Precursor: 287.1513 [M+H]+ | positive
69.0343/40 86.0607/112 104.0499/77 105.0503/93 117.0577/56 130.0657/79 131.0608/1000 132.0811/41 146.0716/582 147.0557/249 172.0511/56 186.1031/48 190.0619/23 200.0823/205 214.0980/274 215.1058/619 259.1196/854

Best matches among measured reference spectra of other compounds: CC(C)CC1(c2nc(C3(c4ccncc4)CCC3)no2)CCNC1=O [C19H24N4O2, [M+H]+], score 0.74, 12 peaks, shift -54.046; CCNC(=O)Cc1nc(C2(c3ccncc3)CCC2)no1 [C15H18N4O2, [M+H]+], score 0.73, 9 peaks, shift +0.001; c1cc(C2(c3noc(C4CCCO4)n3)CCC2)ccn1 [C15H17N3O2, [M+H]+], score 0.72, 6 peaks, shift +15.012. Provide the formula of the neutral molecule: C15H18N4O2. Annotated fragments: 259.1196 C13H15N4O2+; 214.0980 C12H12N3O+; 200.0823 C11H10N3O+; 146.0716 C8H8N3+; 130.0657 C9H8N+; 117.0577 C8H7N+; 104.0499 C7H6N+; 86.0607 C4H8NO+. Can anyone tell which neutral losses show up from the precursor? C2H4 (ethylene) to 259.1196. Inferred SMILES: CC(C)(C(N)=O)c1nc(C2(c3ccncc3)CCC2)no1. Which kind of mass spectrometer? Bruker timsTOF Pro 2. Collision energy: 40 eV.
